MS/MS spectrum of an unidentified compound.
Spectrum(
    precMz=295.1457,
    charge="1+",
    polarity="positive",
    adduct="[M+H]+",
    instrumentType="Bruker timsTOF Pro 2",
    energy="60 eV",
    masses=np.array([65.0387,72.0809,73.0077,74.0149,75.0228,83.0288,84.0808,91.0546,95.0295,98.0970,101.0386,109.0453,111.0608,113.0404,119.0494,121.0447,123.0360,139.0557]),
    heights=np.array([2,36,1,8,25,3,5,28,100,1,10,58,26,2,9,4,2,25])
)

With [M+H]+ as the ion type, we get M = 295.1457 - 1.0073 = 294.1384.
Formula: C15H19FN2O3, +1.5 ppm, RDBE 7 (one of 26 candidates at 10 ppm).
Annotated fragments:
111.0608 C7H8F+, loss of C8H12N2O3
109.0453 C7H6F+, loss of C8H14N2O3; fluorobenzyl
95.0295 C6H4F+, loss of C9H16N2O3
91.0546 C7H7+, loss of C8H13FN2O3
72.0809 C4H10N+, loss of C11H10FNO3
So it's CC(Oc1cccc(F)c1)C(=O)NCC(=O)N1CCCC1, which fits C15H19FN2O3.
Record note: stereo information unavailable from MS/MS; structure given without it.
